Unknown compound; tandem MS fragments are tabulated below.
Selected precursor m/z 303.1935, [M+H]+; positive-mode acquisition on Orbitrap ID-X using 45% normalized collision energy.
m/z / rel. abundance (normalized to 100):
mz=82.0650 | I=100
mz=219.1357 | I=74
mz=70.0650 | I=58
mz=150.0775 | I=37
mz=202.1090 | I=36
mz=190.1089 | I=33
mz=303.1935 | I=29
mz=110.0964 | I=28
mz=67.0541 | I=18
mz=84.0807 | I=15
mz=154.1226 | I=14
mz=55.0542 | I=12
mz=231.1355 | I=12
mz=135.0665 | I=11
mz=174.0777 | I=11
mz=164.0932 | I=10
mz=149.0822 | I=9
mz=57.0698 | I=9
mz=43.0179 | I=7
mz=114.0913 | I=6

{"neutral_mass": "302.1855", "precursor_ion": "C15H23N6O+", "fragments": "219.1357 C10H15N6+; 82.0650 C5H8N+; 70.0650 C4H8N+", "diagnostic_ions": "70.0650 = pyrrolinium (proline/pyrrolidine immonium)", "formula": "C15H22N6O", "rdbe": "8", "groups": "tertiary amine; aniline nitrogen; pyrrolidine", "smiles": "c1(C)nnc2c(NC3CCN(C4CCOCC4)C3)nccn12"}
